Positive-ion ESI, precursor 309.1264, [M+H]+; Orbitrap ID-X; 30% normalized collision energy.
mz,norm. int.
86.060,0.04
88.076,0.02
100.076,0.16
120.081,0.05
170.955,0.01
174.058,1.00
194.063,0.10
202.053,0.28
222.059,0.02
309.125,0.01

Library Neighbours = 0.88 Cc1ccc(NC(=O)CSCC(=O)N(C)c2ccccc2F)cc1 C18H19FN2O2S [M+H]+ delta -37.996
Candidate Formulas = C15H20N2O3S (-1.1 ppm), C9H19F3N2O6 (-1.3 ppm), C12H18F2N2O5 (+2.4 ppm); 21 CHNOPSFCl formulas within 5 ppm
Formula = C15H20N2O3S
Fragments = 202.053 C8H12NO3S+; 194.063 C10H12NOS+; 174.058 C7H12NO2S+; 120.081 C8H10N+; 100.076 C5H10NO+; 86.060 C4H8NO+
Rdbe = 7
Smiles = C1CN(C(=O)CSCC(=O)Nc2ccc(C)cc2)CCO1
